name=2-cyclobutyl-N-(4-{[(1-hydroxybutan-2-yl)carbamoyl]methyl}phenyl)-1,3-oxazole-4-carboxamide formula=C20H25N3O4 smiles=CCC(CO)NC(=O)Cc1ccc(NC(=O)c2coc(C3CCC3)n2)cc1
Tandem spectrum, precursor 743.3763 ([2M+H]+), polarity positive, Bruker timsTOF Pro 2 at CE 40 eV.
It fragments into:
major (30-100%): 372.193. moderate (5-30%): 255.113 205.134 90.092. minor (0-5%): 354.181 283.108.
CCS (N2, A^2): 281.3
